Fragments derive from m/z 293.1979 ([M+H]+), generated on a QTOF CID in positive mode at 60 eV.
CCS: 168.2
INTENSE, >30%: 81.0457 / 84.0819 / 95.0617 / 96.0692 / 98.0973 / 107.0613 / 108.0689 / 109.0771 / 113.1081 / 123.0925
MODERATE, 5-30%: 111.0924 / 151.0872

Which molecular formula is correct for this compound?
C15H24N4O2
Moieties:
amide, lactam, imidazole
Identify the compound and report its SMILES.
CCC1C(=O)NCCCN1C(=O)Cn1ccnc1C(C)C
